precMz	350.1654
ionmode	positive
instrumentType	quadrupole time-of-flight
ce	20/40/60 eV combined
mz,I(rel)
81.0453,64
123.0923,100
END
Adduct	[M+H]+
Formula	C16H23N5O2S
Precursor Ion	C16H24N5O2S+
Smiles	CC(C)n1cc(CN2CCN(S(=O)(=O)c3cccnc3)CC2)cn1
Name	1-{[1-(propan-2-yl)-1H-pyrazol-4-yl]methyl}-4-(pyridine-3-sulfonyl)piperazine
